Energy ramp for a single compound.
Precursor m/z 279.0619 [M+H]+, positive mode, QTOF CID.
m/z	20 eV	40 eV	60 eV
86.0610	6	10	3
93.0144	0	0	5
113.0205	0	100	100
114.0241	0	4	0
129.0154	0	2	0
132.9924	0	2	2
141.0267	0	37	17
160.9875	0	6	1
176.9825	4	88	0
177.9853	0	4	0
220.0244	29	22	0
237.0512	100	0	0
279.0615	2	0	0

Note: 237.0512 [C8H11F2N2O2S+] is the top peak at low CE, replaced by 113.0205 [C6H3F2+] once the energy is high.
Question: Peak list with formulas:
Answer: 237.0512 C8H11F2N2O2S+; 220.0244 C8H8F2NO2S+; 176.9825 C6H3F2O2S+; 113.0205 C6H3F2+
Question: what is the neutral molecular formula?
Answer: C10H12F2N2O3S
Question: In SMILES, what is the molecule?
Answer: CC(=O)NCCNS(=O)(=O)c1ccc(F)c(F)c1
